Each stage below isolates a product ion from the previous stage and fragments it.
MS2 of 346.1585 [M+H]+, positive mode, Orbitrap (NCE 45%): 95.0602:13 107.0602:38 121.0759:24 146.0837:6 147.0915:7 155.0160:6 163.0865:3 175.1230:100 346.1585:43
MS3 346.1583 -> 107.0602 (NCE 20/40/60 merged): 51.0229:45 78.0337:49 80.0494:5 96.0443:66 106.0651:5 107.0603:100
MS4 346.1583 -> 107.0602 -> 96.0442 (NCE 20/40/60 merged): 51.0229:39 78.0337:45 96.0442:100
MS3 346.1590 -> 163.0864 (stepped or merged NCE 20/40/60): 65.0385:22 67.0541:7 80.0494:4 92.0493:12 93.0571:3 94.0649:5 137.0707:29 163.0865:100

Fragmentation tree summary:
C18H24N3O2S+ -(C12H17NO2S)-> C6H7N2+
Q: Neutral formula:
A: C18H23N3O2S
Q: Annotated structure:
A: Cc1cccc(S(=O)(=O)NCC2CCN(c3ccccn3)CC2)c1
